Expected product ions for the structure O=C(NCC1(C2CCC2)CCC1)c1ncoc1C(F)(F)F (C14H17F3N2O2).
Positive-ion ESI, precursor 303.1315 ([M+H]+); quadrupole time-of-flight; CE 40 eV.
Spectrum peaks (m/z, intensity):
77.039 / 0.036
79.055 / 0.169
81.070 / 0.388
113.999 / 0.064
121.004 / 0.036
161.017 / 0.067
163.996 / 1.000
181.023 / 0.049
